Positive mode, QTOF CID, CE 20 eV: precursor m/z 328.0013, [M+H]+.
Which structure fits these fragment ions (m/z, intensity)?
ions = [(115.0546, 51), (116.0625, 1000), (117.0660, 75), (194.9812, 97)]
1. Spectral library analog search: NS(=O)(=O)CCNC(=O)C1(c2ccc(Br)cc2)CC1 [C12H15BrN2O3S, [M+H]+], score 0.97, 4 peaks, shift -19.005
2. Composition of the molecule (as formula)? C13H14BrNO2S
3. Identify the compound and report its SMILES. C#CCN(C)S(=O)(=O)C1CC1c1ccccc1Br
4. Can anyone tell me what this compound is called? rac-(1R,2S)-2-(2-bromophenyl)-N-methyl-N-(prop-2-yn-1-yl)cyclopropane-1-sulfonamide
